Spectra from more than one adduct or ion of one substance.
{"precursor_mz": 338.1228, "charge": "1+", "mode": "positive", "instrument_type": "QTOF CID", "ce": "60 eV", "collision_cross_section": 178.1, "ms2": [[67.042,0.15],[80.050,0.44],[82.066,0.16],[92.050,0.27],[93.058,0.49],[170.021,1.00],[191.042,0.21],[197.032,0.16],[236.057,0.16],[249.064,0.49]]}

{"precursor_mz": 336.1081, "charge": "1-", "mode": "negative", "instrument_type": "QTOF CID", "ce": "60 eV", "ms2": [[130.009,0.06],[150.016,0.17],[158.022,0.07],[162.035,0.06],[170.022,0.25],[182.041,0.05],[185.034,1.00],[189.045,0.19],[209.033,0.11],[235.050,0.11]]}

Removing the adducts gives 337.1155 from 338.1228 as [M+H]+, 337.1154 from 336.1081 as [M-H]-.
Q: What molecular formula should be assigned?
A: C15H14F3N5O
Q: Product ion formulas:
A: from the [M-H]- precursor, 235.050 C12H6F3N2-; 209.033 C10H4F3N2-; 185.034 C8H4F3N2-; 170.022 C8H3F3N-; 150.016 C8H2F2N-
Q: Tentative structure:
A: COC1CN(c2ccc(C#N)c(C(F)(F)F)c2)CC1c1c[nH]nn1
